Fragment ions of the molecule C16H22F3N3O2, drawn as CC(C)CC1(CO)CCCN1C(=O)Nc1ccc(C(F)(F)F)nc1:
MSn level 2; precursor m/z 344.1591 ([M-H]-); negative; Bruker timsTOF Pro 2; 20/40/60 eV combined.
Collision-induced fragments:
- dominant (above 30% of base peak): 161.0334; 344.1599
- intermediate (5-30%): 141.0274
- minor (below 5%): 187.0120
CCS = 178.6
